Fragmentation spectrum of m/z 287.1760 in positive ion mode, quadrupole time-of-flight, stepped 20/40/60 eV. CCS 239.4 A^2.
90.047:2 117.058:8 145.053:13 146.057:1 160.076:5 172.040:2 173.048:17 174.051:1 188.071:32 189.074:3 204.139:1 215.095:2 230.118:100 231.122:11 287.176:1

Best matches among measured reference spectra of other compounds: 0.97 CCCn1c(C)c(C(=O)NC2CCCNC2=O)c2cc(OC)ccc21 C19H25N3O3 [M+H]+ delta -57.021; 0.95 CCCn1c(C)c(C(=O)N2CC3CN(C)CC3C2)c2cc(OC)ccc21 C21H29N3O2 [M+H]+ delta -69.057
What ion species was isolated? [M+H]+
Which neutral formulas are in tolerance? C12H25F3N2S (-1.2 ppm), C17H22N2O2 (+2.1 ppm), C7H23FN8OS (-4.3 ppm), C10H19FN8O (+7.5 ppm); 16 CHNOPSFCl formulas within 10 ppm
MolecularFormula: C17H22N2O2
Annotated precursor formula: C17H23N2O2+
Which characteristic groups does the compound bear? amide; methoxy; benzene ring; indole
Connectivity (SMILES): CCCn1c(C)c(C(=O)NC2CC2)c2cc(OC)ccc21
